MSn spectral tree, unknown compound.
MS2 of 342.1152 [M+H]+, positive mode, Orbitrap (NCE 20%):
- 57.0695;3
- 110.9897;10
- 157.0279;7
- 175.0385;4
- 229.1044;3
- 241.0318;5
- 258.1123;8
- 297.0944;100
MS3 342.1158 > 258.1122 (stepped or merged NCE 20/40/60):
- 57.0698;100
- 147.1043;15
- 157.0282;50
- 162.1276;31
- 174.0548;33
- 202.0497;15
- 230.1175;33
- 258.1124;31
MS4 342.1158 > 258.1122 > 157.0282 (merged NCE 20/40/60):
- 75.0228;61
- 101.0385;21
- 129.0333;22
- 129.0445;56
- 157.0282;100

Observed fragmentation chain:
C19H20NO3S+ -(C4H4S)-> C15H16NO3+ -(C5H11NO)-> C10H5O2+
Formula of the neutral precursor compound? C19H19NO3S
Molecular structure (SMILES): c1(C(=O)C2=C(O)C(=O)NC2c2ccc(C(C)(C)C)cc2)cccs1
